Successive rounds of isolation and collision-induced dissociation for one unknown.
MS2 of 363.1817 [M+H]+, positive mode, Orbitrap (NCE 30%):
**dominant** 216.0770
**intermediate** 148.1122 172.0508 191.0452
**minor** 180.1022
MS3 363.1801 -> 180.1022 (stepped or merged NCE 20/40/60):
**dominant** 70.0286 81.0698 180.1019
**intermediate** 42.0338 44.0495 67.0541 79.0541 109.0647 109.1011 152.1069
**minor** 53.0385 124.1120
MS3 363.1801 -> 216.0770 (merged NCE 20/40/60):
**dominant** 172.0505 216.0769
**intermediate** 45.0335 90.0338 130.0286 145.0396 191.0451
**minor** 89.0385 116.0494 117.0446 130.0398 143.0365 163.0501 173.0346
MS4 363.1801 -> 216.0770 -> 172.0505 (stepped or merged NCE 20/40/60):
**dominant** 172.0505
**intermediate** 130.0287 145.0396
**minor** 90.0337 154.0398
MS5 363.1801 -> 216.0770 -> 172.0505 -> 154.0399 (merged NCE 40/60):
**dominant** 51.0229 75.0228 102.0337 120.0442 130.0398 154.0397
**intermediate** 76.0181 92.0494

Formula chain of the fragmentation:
C21H23N4O2+ -(C10H13N)-> C11H10N3O2+ -(C2H4O)-> C9H6N3O+ -(H2O)-> C9H4N3+
Question: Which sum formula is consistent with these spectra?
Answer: C21H22N4O2
Question: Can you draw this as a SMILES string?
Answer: CCc1ccc(C2CNCCN2C(=O)c2n[nH]c(=O)c3ccccc23)cc1
